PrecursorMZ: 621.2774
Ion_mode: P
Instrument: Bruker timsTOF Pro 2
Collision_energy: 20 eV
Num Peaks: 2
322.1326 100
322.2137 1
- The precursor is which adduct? [2M+Na]+
- Formula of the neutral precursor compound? C17H18FN3O
- Assign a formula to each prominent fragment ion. 322.1326 C17H18FN3NaO+
